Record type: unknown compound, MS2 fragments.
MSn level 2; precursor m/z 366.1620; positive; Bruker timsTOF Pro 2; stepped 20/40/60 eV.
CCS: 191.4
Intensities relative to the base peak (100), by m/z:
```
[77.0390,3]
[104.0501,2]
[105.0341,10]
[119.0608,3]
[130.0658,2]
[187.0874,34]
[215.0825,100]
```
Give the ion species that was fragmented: [M+H]+
What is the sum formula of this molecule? C21H20FN3O2
Putative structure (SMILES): O=C(CCCc1nnc(-c2ccccc2)o1)N1CCCc2ccc(F)cc21
